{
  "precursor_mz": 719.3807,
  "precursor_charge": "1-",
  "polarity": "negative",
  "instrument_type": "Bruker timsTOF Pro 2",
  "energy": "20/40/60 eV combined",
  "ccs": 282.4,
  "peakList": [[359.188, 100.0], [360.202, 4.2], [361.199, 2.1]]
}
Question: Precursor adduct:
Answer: [2M-H]-
Question: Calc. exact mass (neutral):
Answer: 360.1950
Question: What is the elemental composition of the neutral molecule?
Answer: C22H24N4O
